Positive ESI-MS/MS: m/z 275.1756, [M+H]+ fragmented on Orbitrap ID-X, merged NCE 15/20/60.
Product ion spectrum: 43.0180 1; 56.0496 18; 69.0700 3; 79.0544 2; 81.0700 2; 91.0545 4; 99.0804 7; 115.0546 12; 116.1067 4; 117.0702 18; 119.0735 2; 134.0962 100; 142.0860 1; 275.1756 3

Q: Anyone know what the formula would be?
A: C16H22N2O2
Q: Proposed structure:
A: O=C(NCC1CCOCC1)NC1(c2ccccc2)CC1
